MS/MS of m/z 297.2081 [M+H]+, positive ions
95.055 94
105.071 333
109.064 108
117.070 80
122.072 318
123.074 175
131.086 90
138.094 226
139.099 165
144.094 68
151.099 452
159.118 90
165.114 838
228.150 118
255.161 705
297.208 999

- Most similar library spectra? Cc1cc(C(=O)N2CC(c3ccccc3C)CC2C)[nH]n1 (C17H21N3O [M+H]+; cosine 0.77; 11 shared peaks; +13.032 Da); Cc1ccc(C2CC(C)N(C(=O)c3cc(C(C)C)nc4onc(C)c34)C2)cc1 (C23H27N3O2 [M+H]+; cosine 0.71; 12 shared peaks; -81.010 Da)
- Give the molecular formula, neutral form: C18H24N4
- Which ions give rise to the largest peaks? 255.161 C15H19N4+; 165.114 C8H13N4+; 151.099 C7H11N4+; 139.099 C6H11N4+; 131.086 C10H11+; 122.072 C6H8N3+; 109.064 C5H7N3+; 105.071 C8H9+
- Annotated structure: n1c(N2CC(c3ccc(C)cc3)CC2C)ccnc1N(C)C
- Instrument: Bruker timsTOF Pro 2
- Energy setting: 40 eV
- CCS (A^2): 177.8
